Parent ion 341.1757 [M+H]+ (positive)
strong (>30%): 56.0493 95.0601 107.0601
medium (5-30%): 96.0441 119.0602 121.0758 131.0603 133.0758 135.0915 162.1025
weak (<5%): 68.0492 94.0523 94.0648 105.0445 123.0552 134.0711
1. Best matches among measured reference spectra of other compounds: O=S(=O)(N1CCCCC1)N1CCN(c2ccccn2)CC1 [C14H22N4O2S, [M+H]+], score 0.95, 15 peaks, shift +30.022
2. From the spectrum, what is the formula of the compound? C22H20N4
3. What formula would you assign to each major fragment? 162.1025 C9H12N3+, 135.0915 C8H11N2+, 133.0758 C8H9N2+, 121.0758 C7H9N2+, 119.0602 C7H7N2+, 107.0601 C6H7N2+, 95.0601 C5H7N2+, 56.0493 C3H6N+
4. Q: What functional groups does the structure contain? benzene ring; pyridine; piperazine
5. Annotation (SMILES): c1ccc(N2CCN(N=C3c4ccccc4-c4ccccc43)CC2)nc1
6. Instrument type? Orbitrap ID-X
7. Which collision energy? NCE 60
